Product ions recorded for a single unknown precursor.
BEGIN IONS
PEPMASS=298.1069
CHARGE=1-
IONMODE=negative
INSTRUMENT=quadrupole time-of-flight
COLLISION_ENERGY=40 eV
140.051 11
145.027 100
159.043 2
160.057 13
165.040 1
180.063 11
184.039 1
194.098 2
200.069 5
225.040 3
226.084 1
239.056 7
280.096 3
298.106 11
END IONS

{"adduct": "[M-H]-", "formula": "C15H16F3NO2", "smiles": "O=C(O)C1CC2CCC1N2Cc1cccc(C(F)(F)F)c1", "name": "7-{[3-(trifluoromethyl)phenyl]methyl}-7-azabicyclo[2.2.1]heptane-2-carboxylic acid"}
